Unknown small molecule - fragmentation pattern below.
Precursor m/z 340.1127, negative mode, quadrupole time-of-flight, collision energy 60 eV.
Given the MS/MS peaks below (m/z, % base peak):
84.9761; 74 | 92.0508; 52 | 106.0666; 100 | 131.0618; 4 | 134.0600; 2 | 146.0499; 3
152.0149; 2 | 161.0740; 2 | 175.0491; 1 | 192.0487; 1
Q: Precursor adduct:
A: [M-H]-
Q: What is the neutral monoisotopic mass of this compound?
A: 341.1198
Q: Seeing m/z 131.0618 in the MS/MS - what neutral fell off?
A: C10H11NO2S
Q: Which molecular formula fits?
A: C18H19N3O2S
Q: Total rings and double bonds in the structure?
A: 11
Q: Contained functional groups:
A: amide, thioether, benzene ring, pyridine
Q: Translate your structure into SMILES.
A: Cc1cccc(NC(=O)C2CSCN2C(=O)c2ccc(C)nc2)c1
